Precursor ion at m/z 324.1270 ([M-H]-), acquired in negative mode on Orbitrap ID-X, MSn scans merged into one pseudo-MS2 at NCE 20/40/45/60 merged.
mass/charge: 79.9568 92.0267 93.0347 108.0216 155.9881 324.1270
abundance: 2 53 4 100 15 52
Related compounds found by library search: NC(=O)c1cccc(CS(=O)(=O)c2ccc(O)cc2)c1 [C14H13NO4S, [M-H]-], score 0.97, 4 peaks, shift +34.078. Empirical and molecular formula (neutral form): C16H23NO4S. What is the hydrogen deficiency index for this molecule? 6. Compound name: 2-(4-hydroxybenzenesulfonyl)-N-methyl-N-(4-methylcyclohexyl)acetamide. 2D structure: CC1CCC(N(C)C(=O)CS(=O)(=O)c2ccc(O)cc2)CC1.
